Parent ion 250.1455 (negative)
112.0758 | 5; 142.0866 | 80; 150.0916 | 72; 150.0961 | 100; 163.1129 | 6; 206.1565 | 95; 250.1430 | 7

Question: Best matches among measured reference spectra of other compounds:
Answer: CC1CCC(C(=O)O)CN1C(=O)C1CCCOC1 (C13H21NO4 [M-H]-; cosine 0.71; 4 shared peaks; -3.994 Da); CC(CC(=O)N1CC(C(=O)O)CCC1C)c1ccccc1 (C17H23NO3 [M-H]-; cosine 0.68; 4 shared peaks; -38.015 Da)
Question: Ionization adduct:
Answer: [M-H]-
Question: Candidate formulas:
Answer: C7H21N7OS (-0.2 ppm), C11H22FNO4 (-2.0 ppm), C14H21NO3 (+2.5 ppm), C9H22ClN5O (+5.9 ppm), C12H18FN5 (-7.4 ppm); 8 CHNOPSFCl formulas within 10 ppm
Question: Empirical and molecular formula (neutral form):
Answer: C14H21NO3
Question: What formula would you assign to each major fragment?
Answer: 163.1129 C11H15O-; 150.0916 C9H12NO-; 142.0866 C7H12NO2-; 112.0758 C6H10NO-
Question: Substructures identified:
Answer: carboxylic acid; amide; piperidine
Question: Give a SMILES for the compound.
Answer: CC1CCC(C(=O)O)CN1C(=O)C1CC=CCC1
Question: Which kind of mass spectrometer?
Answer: Bruker timsTOF Pro 2
Question: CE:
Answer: 40 eV
Question: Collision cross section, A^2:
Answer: 167.4
